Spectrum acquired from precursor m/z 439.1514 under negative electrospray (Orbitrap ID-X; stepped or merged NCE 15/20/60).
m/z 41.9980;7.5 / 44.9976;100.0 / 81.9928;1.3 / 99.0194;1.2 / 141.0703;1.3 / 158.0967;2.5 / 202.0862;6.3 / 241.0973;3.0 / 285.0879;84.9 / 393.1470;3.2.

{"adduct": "[M+HCOO]-", "neutral_mass": "394.1529", "formula": "C22H22N2O5", "fragments": "393.1470 C22H21N2O5-, 285.0879 C15H13N2O4-, 241.0973 C14H13N2O2-, 44.9976 CHO2-, 41.9980 CNO-", "neutral_losses": "CH2O2 (formic acid from the adduct) to 393.1470", "smiles": "O=C(NCC(=O)N1CCC2(CC1)OC(=O)c1ccccc12)OCc1ccccc1"}
